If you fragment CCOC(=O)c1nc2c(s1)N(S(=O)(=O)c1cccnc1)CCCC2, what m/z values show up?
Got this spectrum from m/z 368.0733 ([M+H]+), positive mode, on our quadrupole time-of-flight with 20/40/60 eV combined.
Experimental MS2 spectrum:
<pre>
m/z 94.0658 | i 5
m/z 96.9987 | i 3
m/z 109.9942 | i 14
m/z 119.0614 | i 5
m/z 124.0100 | i 9
m/z 125.0305 | i 45
m/z 126.0020 | i 8
m/z 137.0172 | i 5
m/z 151.0335 | i 16
m/z 152.0410 | i 38
m/z 180.0361 | i 45
m/z 226.0772 | i 7
m/z 322.0319 | i 100
m/z 324.0291 | i 11
m/z 368.0740 | i 48
</pre>
Ion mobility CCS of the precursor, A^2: 180.3
